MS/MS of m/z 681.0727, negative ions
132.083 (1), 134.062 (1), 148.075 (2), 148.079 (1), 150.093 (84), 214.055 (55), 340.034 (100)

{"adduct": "[2M-H]-", "formula": "C14H15NO5S2", "fragments": "214.055 C9H12NO3S-, 150.093 C9H12NO-", "smiles": "CC(O)CN(c1ccccc1)S(=O)(=O)c1cc(C(=O)O)cs1", "instrument": "Bruker timsTOF Pro 2", "collision_energy": "20/40/60 eV combined", "ccs": "238.1"}
